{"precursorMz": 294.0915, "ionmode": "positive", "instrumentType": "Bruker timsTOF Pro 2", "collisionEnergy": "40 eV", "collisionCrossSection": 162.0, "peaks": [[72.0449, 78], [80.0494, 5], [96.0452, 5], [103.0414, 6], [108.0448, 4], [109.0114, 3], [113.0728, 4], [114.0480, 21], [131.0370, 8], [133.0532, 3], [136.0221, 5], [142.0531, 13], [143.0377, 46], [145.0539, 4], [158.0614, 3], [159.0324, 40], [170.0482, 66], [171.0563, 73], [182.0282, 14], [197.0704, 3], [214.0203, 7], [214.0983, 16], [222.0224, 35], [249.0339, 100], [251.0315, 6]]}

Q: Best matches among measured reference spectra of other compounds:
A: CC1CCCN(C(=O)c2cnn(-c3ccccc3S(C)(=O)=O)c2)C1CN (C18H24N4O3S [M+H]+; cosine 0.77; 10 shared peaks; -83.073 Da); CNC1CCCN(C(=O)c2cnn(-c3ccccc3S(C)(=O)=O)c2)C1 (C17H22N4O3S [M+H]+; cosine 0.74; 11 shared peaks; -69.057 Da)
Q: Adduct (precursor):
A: [M+H]+
Q: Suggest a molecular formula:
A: C13H15N3O3S
Q: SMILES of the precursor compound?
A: CN(C)C(=O)c1cnn(-c2ccccc2S(C)(=O)=O)c1
